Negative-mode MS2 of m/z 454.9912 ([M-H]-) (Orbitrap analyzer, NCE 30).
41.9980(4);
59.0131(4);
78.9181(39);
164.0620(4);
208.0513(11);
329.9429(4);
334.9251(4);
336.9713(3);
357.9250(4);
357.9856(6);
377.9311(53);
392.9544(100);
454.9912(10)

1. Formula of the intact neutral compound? C17H15BrClFN4O3
2. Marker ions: 41.9980 = cyanate
3. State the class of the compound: Benzimidazoles
4. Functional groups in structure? amide; alcohol; aniline nitrogen; benzene ring; imidazole; aryl fluoride; aryl chloride
5. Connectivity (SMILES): Cn1cnc2c(F)c(Nc3ccc(Br)cc3Cl)c(C(=O)NOCCO)cc21
6. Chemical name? Selumetinib
